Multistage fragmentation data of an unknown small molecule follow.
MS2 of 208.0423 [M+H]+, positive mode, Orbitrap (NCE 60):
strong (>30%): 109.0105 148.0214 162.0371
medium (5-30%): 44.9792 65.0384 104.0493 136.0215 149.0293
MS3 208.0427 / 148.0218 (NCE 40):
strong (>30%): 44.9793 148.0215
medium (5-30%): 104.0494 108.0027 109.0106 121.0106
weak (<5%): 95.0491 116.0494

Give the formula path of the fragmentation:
C10H10NO2S+, minus C2H4O2 gives C8H6NS+
FORMULA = C10H9NO2S
SMILES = O=C(O)CCc1nc2ccccc2s1
